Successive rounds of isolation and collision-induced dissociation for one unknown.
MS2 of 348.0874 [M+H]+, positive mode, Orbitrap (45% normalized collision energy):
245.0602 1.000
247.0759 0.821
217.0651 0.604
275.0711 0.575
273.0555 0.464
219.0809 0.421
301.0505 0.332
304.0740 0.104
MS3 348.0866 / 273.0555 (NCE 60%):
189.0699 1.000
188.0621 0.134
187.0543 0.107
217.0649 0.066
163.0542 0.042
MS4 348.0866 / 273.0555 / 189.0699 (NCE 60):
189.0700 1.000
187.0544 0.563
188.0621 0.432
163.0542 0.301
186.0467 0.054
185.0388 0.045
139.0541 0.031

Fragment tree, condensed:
C20H14NO5+, minus C2H5NO2 gives C18H9O3+
Formula	C20H13NO5
Smiles	O=C1NCc2c1cc1ccc3c(c1c2-c1ccc2c(c1)OCO2)OCO3
Name	Helioxanthin derivative 5-4-2
